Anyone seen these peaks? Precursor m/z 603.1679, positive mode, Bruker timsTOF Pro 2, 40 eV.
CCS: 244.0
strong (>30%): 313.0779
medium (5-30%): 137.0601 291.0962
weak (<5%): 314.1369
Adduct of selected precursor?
[2M+Na]+
What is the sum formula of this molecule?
C15H15FN2OS
Ring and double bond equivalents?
9
